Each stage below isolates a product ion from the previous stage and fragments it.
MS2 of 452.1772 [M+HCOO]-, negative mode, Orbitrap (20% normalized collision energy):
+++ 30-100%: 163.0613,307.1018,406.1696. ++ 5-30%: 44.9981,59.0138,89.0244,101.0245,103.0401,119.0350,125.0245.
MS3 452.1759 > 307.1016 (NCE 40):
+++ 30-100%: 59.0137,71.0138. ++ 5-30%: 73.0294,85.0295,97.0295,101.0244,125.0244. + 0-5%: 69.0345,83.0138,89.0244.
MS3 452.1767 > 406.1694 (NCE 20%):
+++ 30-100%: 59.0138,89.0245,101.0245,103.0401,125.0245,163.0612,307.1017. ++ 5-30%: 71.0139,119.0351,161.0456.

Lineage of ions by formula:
C18H30NO12- -(C6H11NO3)-> C12H19O9-
C18H30NO12- -(CH2O2)-> C17H28NO10-
1. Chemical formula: C17H29NO10
2. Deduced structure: CC(C)C(C#N)OC1OC(COC2OC(C)C(O)C(O)C2O)C(O)C(O)C1O
